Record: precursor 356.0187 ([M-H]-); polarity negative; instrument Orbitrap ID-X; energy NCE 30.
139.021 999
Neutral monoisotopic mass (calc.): 357.0260
Write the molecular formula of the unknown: C15H16ClNO3S2
Functional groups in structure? ketone, sulfonamide, benzene ring, thiophene, aryl chloride
SMILES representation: CC(=O)c1ccc(CCNS(=O)(=O)c2cccc(Cl)c2C)s1
Which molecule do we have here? N-(2-(5-acetylthiophen-2-yl)ethyl)-3-chloro-2-methylbenzenesulfonamide
